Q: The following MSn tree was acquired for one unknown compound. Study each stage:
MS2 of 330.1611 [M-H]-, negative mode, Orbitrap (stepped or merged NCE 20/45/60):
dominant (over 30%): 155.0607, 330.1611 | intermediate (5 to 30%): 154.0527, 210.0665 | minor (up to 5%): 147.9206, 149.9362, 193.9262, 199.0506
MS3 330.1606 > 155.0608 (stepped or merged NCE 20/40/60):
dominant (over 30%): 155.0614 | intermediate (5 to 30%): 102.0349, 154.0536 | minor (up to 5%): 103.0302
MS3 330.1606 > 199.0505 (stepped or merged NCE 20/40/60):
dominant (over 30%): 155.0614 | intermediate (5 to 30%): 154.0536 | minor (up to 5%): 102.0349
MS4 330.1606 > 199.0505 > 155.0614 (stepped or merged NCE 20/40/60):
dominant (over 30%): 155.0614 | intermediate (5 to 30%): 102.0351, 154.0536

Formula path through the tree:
C21H20N3O- -(C11H13NO)-> C10H7N2-
{"formula": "C21H21N3O", "smiles": "CCCc1ccc(C(=O)NCc2cccnc2-c2ccncc2)cc1"}
